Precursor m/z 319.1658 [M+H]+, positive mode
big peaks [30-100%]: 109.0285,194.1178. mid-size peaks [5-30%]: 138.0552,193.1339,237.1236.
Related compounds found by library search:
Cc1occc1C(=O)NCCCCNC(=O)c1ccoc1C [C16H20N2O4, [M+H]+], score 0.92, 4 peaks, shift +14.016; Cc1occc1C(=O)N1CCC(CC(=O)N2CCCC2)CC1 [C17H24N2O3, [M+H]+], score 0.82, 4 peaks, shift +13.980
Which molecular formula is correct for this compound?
C17H22N2O4
Precursor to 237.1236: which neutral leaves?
C5H6O
What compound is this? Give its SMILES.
Cc1ccc(C(=O)NCC(C)(C)CNC(=O)c2ccc(C)o2)o1
Instrument:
Orbitrap ID-X
Which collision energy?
30% (normalized)
